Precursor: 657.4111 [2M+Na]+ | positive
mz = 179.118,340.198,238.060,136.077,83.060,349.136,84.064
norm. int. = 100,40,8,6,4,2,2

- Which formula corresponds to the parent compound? C18H27N3O2
- Propose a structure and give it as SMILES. C1CN(C(=O)NC2CCCC2(C)C)CCN1c1cccc(O)c1
- Compound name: N-(2,2-dimethylcyclopentyl)-4-(3-hydroxyphenyl)piperazine-1-carboxamide
- Which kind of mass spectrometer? Bruker timsTOF Pro 2
- Collision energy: 60 eV
- CCS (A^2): 263.1
